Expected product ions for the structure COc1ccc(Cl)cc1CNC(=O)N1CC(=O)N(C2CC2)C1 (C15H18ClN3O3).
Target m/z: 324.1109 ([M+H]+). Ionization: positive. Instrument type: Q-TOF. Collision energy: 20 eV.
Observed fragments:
125.016	169	C7H6Cl+
127.088	87	C6H11N2O+
153.065	44	C7H9N2O2+
153.081	35
155.027	999	C8H8ClO+
255.038	27
255.052	156	C11H12ClN2O3+
CCS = 245.2
